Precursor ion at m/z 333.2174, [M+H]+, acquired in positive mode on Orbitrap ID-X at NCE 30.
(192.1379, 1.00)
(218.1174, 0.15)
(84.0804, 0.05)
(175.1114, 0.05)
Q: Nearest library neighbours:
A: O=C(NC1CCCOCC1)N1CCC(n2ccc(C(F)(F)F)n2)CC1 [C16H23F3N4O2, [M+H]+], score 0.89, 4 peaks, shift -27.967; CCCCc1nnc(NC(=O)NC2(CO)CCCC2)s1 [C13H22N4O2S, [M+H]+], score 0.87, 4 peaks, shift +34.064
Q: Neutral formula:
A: C19H28N2O3
Q: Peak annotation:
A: 218.1174 C13H16NO2+; 192.1379 C12H18NO+; 175.1114 C12H15O+; 84.0804 C5H10N+
Q: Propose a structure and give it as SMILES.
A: c1cc(OC)cc(C2CCN(C(=O)NC3CCC(O)CC3)CC2)c1
